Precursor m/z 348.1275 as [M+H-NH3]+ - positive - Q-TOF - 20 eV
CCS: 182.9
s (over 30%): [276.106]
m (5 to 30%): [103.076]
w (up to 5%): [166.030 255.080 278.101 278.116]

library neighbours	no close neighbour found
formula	C18H24N2O4S
groups	ester, amide, thiophene
smiles	CC(OC(=O)c1c(NC(=O)C2CCCCC2)sc2c1CCC2)C(N)=O
